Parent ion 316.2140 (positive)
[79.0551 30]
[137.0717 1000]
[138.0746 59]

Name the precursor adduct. [M+H]+
Formula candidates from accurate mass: C17H25N5O (+2.6 ppm), C17H33NS2 (+4.1 ppm), C12H25F4N5 (+6.7 ppm); 10 CHNOPSFCl formulas within 10 ppm
Elemental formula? C17H25N5O
Top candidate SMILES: CCn1ccnc1C1CCCCN1C(=O)c1c(C)nn(C)c1C
MS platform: Bruker timsTOF Pro 2
Energy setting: 60 eV
Collision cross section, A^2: 176.2
